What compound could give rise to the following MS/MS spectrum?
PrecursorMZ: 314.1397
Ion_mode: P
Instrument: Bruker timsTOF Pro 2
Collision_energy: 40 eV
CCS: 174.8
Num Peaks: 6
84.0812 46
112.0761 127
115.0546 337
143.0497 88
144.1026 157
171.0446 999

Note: [M+H]+ assumed; M = 314.1397 - 1.0073 = 313.1324 Da.
Formula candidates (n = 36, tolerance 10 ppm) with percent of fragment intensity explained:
C10H21ClFN5O3 +2.3 ppm, 76%
C9H21FN5O4P +2.9 ppm, 81%
C18H19NO4 +3.2 ppm, 100%
C9H24N5O3PS -4.2 ppm, 81%
C8H17F2N7O4 +4.5 ppm, 100%
Tie-break: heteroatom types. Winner C18H19NO4 (+3.2 ppm, RDBE 10); runner-up C8H17F2N7O4 needs more element kinds.
Which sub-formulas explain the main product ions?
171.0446 C11H7O2+, loss of C7H13NO2
144.1026 C7H14NO2+, loss of C11H6O2
143.0497 C10H7O+, loss of C8H13NO3
115.0546 C9H7+, loss of C9H13NO4
112.0761 C6H10NO+, loss of C12H10O3
Top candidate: methyl 1-(3-hydroxynaphthalene-2-carbonyl)piperidine-4-carboxylate, C18H19NO4, SMILES C1(C(=O)OC)CCN(C(=O)c2cc3ccccc3cc2O)CC1
